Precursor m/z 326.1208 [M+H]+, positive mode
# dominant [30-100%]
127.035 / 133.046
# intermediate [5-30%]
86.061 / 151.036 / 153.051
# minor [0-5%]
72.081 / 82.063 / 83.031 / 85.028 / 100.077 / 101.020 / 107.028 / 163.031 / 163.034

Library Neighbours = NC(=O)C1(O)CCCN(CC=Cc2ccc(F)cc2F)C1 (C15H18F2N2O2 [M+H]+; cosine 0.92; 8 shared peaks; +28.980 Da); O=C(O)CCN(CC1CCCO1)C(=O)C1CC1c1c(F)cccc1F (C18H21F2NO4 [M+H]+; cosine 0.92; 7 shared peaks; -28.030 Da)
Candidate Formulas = C11H15N7O5 (+0.2 ppm), C9H17F2N7O2S (+0.8 ppm), C16H17F2NO4 (+2.9 ppm), C10H20ClN5O5 (-5.5 ppm), C12H24NO5PS (+6.9 ppm); 51 CHNOPSFCl formulas within 10 ppm
Formula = C16H17F2NO4
Fragments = 153.051 C9H7F2+; 151.036 C9H5F2+; 127.035 C7H5F2+; 107.028 C7H4F+; 86.061 C4H8NO+
Diagnostic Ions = 100.077 = methylene-morpholinium
Groups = carboxylic acid; amide; benzene ring; morpholine; aryl fluoride
Smiles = C1(c2cc(F)ccc2F)CC1C(=O)N1CCOC(CC(=O)O)C1
Name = 2-{4-[2-(2,5-difluorophenyl)cyclopropanecarbonyl]morpholin-2-yl}acetic acid
Instrument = Bruker timsTOF Pro 2
Collision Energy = 60 eV
Ccs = 169.6
